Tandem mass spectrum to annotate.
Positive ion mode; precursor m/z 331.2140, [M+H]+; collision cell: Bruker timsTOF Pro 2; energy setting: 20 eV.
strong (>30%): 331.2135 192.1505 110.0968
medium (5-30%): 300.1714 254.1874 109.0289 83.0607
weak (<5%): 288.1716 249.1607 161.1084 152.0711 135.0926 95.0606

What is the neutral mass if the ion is [M+H]+? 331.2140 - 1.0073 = 330.2067 Da.
Against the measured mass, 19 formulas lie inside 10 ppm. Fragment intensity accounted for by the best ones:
C15H27FN4O3 0.0 ppm, 96%
C11H26N10S +1.4 ppm, 95%
C16H31N2O3P -1.5 ppm, 96%
C18H26N4O2 +3.5 ppm, 100%
C13H27ClN8 +6.1 ppm, 98%
Note: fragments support C18H26N4O2 best. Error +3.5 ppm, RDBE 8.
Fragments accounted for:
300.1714 C17H22N3O2+, loss of methylamine (CH5N)
192.1505 C11H18N3+, loss of C7H9NO2
110.0968 C7H12N+, loss of C11H15N3O2
109.0289 C6H5O2+, loss of C12H22N4
83.0607 C4H7N2+, loss of C14H20N2O2
Confirmed: Cc1occc1C(=O)N(C)CC1CCCN(C)C1c1cncn1C (C18H26N4O2).
